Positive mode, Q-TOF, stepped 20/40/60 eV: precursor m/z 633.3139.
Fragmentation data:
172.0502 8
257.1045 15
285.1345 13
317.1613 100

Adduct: [2M+H]+
Formula: C16H20N4O3
Fragments: 317.1613 C16H21N4O3+, 285.1345 C15H17N4O2+, 257.1045 C13H13N4O2+, 172.0502 C9H6N3O+
Smiles: COCCC1COCCN1C(=O)c1ccnc(-c2ncc[nH]2)c1
